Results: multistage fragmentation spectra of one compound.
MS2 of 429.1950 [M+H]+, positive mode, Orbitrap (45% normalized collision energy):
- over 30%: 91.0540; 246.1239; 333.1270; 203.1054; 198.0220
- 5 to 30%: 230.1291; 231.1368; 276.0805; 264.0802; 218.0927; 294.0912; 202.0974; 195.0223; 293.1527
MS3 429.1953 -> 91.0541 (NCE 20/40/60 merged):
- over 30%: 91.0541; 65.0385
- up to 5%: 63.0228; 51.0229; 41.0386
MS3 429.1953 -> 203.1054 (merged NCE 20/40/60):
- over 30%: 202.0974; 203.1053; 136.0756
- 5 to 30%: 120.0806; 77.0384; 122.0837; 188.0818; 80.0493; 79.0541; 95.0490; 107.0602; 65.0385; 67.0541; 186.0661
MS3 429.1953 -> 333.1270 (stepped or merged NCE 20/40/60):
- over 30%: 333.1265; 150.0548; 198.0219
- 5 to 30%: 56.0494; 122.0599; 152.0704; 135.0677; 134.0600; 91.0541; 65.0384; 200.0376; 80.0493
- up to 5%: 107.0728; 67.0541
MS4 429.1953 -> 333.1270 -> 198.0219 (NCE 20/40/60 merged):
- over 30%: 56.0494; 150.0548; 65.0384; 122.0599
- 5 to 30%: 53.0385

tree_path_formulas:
C22H29N4O3S+ -(C15H22N4O3S)-> C7H7+
C22H29N4O3S+ -(C11H16NO2S)-> C11H13N3O+
FORMULA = C22H28N4O3S
SMILES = CCN(Cc1ccccc1)S(=O)(=O)c1c(C)c(-c2nnc(C3CCC3)o2)n(C)c1C
